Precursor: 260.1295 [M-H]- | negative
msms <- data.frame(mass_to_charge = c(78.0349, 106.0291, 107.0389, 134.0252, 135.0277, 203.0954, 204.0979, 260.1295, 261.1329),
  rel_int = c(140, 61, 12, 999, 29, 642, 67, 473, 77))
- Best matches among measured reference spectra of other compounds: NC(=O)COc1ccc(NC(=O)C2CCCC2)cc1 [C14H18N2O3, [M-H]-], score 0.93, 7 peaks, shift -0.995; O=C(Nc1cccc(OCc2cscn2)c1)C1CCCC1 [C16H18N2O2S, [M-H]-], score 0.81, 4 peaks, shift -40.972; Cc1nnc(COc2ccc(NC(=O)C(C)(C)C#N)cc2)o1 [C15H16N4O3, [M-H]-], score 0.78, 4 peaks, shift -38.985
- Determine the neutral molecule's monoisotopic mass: 261.1365
- what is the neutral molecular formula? C15H19NO3
- Compound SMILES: O=C(Nc1ccc(OC2COC2)cc1)C1CCCC1
- Instrument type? Bruker timsTOF Pro 2
- CE: stepped 20/40/60 eV
- CCS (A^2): 171.2
